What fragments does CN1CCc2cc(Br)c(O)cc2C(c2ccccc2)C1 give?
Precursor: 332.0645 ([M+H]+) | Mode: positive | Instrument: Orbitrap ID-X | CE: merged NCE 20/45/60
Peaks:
(332.0645 100)
(91.0540 73)
(44.0494 35)
(222.1044 23)
(144.0569 16)
(207.0808 13)
(120.0568 10)
(105.0697 9)
(198.9756 8)
(131.0490 6)
(240.0022 5)
(184.9598 5)
(221.0966 5)
(58.0649 4)
(134.0963 4)
(162.0914 3)
